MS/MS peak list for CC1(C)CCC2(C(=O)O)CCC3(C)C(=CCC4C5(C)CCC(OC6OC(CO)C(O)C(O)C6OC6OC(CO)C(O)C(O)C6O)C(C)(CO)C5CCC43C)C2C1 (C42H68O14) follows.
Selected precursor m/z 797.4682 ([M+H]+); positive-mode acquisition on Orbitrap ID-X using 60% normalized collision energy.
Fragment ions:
mz = 85.028, 119.085, 95.085, 107.085, 189.164, 105.070, 81.070, 147.117, 133.101, 121.101, 93.070, 109.101, 201.164, 161.132, 97.028, 149.132
I(rel) = 100, 59, 58, 49, 45, 44, 39, 37, 36, 35, 33, 32, 28, 26, 26, 25
